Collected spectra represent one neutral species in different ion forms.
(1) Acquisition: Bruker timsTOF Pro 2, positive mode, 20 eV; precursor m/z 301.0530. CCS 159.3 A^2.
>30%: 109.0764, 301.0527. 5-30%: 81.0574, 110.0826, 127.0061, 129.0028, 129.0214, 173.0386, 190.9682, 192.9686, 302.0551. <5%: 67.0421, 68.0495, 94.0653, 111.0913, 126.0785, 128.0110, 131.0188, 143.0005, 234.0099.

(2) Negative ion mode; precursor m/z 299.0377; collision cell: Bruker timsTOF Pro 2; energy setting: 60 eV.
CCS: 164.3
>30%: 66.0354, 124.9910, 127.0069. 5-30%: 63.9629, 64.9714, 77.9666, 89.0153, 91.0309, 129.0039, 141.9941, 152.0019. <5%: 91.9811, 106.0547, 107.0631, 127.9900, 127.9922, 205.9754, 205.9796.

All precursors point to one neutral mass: 300.0457 from 301.0530 as [M+H]+, 300.0450 from 299.0377 as [M-H]-.
{"formula": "C11H13ClN4O2S", "fragments": "from the [M+H]+ precursor, 190.9682 C5H4ClN2O2S+; 129.0214 C5H6ClN2+; 127.0061 C5H4ClN2+; 109.0764 C6H9N2+; 81.0574 C5H7N+", "smiles": "Nc1ncc(Cl)cc1S(=O)(=O)NCCn1cccc1"}
